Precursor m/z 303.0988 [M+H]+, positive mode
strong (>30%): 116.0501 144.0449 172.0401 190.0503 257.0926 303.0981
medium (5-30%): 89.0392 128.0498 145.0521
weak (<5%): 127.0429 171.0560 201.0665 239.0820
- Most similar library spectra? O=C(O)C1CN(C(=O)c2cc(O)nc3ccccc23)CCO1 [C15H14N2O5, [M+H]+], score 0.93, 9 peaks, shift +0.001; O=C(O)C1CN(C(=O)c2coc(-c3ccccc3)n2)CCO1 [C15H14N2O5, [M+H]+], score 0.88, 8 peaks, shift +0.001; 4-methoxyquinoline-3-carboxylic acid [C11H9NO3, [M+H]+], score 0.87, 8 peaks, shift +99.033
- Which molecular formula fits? C15H14N2O5
- State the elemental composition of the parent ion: C15H15N2O5+
- Peak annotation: 257.0926 C14H13N2O3+; 172.0401 C10H6NO2+; 145.0521 C9H7NO+; 144.0449 C9H6NO+; 128.0498 C9H6N+; 127.0429 C9H5N+; 116.0501 C8H6N+
- Report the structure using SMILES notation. O=C(NC1CCOC1C(=O)O)c1cc(O)nc2ccccc12
- Which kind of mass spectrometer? Bruker timsTOF Pro 2
- Energy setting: stepped 20/40/60 eV
